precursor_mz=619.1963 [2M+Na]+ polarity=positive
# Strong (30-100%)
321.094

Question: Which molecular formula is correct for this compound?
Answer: C13H13F3N4O
Question: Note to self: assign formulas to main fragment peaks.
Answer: 321.094 C13H13F3N4NaO+
Question: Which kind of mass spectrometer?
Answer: Bruker timsTOF Pro 2
Question: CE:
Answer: stepped 20/40/60 eV
Question: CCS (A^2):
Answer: 230.5
